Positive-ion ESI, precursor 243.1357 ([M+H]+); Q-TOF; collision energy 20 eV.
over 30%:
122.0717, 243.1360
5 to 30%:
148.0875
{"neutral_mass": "242.1280", "precursor_ion": "C12H15N6+", "formula": "C12H14N6", "rdbe": "9", "name": "4-[4-(pyrimidin-2-yl)piperazin-1-yl]pyridazine", "smiles": "C1CN(c2ccnnc2)CCN1c1ncccn1"}
